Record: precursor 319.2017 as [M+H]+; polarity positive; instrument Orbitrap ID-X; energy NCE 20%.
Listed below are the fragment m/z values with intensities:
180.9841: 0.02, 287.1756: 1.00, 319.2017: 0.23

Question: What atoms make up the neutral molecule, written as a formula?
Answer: C18H26N2O3
Question: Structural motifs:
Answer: amide; lactam; methoxy; benzene ring
Question: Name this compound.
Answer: N-[1-(2-METHOXYETHYL)-2-OXO-1,2,3,4-TETRAHYDROQUINOLIN-6-YL]-3,3-DIMETHYLBUTANAMIDE
Question: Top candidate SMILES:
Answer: COCCN1C(=O)CCc2cc(NC(=O)CC(C)(C)C)ccc21
